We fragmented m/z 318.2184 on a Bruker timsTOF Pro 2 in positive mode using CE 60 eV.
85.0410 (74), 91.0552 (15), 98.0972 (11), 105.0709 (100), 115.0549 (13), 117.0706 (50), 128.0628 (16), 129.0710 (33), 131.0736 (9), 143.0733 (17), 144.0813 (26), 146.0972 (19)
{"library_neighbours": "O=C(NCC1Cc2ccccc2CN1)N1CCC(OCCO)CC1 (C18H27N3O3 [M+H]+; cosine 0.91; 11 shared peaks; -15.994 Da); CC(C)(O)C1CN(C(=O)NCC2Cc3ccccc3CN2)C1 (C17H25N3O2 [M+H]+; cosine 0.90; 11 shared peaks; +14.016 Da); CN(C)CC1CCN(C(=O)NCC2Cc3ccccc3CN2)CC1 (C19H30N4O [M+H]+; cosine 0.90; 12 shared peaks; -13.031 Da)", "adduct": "[M+H]+", "formula": "C18H27N3O2", "diagnostic_ions": "91.0552 = benzyl/tropylium", "groups": "methoxy; secondary amine; urea; benzene ring; piperidine", "smiles": "COC1(C)CCN(C(=O)NCC2Cc3ccccc3CN2)CC1", "name": "4-methoxy-4-methyl-N-[(1,2,3,4-tetrahydroisoquinolin-3-yl)methyl]piperidine-1-carboxamide"}
